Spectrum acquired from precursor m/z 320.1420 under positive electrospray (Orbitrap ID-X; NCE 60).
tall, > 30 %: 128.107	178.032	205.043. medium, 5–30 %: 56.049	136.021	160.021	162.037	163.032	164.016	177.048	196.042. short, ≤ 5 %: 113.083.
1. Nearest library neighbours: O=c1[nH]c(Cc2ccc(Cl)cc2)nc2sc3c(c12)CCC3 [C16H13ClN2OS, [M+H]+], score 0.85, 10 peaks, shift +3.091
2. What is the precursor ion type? [M+H]+
3. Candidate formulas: C14H23FNO4P (-0.5 ppm), C15H23ClFNO3 (-1.0 ppm), C16H21N3O2S (-2.3 ppm), C10H20F3N3O5 (-2.4 ppm), C8H23ClFN7OS (-3.2 ppm); 22 CHNOPSFCl formulas within 5 ppm
4. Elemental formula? C16H21N3O2S
5. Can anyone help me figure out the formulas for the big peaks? 205.043 C10H9N2OS+, 128.107 C7H14NO+, 56.049 C3H6N+
6. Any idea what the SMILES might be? CC1OCCN(Cc2nc3sc4c(c3c(=O)[nH]2)CCC4)C1C
7. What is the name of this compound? 10-[(2,3-dimethylmorpholin-4-yl)methyl]-7-thia-9,11-diazatricyclo[6.4.0.0,2,6]dodeca-1(8),2(6),9-trien-12-one
